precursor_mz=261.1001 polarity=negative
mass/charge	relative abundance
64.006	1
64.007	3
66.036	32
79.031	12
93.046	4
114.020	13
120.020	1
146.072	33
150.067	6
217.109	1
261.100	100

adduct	[M-H]-
candidate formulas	C12H14N4O3 (+3.0 ppm), C12H22O2S2 (+4.8 ppm), C12H14F4N2 (-7.4 ppm); 17 CHNOPSFCl formulas within 10 ppm
formula	C12H14N4O3
fragments	150.067 C7H8N3O-; 146.072 C8H8N3-; 114.020 C4H4NO3-; 79.031 C4H3N2-; 66.036 C4H4N-
groups	carboxylic acid, amide, pyrazole
smiles	c1ccn(-c2c(C(=O)NC(C)C(=O)O)cnn2C)c1
instrument	Bruker timsTOF Pro 2
collision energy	stepped 20/40/60 eV
ccs	165.0
